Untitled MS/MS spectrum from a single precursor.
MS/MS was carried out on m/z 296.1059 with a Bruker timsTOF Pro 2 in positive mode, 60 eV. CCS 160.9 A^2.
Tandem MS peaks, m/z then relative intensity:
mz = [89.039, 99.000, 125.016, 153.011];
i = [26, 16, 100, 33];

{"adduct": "[M+H]+", "formula": "C15H18ClNO3", "groups": "carboxylic acid, amide, benzene ring, piperidine, aryl chloride", "smiles": "Cc1cccc(C(=O)N2CCCCC2CC(=O)O)c1Cl"}
